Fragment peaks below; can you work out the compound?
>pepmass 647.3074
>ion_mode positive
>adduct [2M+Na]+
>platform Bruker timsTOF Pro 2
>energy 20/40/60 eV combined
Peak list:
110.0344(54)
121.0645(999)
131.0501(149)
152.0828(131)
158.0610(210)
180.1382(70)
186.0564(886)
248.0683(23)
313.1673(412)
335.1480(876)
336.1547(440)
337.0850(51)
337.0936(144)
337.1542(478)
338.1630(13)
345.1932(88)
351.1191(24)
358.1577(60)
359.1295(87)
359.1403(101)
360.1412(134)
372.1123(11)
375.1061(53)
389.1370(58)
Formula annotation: C17H20N4O2
Give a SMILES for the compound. CC(C)n1cc(NC(=O)N(C)Cc2cc3ccccc3o2)cn1
